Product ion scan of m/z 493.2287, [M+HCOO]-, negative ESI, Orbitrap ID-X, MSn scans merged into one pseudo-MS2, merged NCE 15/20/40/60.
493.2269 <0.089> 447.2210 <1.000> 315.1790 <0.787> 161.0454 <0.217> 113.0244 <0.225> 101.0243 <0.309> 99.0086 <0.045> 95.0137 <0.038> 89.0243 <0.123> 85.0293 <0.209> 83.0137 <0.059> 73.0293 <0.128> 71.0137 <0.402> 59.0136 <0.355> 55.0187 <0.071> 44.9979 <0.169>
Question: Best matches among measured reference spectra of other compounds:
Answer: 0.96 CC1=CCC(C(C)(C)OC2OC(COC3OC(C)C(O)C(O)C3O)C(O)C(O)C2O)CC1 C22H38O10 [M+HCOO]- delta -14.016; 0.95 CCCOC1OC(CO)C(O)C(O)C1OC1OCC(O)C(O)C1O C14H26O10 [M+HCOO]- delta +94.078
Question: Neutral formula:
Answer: C21H36O10
Question: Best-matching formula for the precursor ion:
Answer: C22H37O12-
Question: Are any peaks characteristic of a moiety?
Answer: 113.0244 = hexuronic-acid or hexose ring fragment; 59.0136 = acetate or sugar cross-ring ion
Question: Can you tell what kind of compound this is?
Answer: Lipids and lipid-like molecules > Fatty Acyls > Fatty acyl glycosides
Question: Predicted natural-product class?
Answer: Terpenoids / Monoterpenoids
Question: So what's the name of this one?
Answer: (R)-Linalyl beta-vicianoside
Question: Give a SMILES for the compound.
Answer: C=CC(C)(CCC=C(C)C)OC1OC(COC2OCC(O)C(O)C2O)C(O)C(O)C1O
Question: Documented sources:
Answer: Vincetoxicum mongolicum
